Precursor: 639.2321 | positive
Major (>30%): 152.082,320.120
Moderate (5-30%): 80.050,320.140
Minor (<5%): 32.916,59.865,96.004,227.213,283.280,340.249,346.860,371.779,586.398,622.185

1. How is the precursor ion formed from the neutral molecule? [2M+H]+
2. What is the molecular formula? C16H15F2N3O2
3. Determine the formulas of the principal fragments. 320.120 C16H16F2N3O2+; 152.082 C7H10N3O+; 80.050 C5H6N+
4. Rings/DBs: 10
5. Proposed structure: O=C(CCc1cc(F)ccc1F)N1CCc2nc[nH]c(=O)c2C1
6. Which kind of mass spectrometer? Bruker timsTOF Pro 2
7. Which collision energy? stepped 20/40/60 eV
8. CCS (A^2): 243.1
